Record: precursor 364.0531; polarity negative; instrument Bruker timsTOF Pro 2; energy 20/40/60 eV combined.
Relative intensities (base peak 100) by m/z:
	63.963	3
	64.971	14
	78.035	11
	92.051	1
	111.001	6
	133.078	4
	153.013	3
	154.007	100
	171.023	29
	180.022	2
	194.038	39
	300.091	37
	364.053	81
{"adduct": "[M-H]-", "neutral_mass": "365.0601", "precursor_ion": "C16H15ClN3O3S-", "fragments": "194.038 C10H9ClNO-, 171.023 C6H7N2O2S-, 154.007 C7H5ClNO-, 78.035 C5H4N-, 64.971 HO2S-", "formula": "C16H16ClN3O3S", "rdbe": "10", "groups": "amide, sulfonamide, benzene ring, pyridine, aryl chloride", "smiles": "O=C(c1cccc(Cl)c1)N1CC(S(=O)(=O)NCc2cccnc2)C1", "name": "1-(3-chlorobenzoyl)-N-[(pyridin-3-yl)methyl]azetidine-3-sulfonamide"}
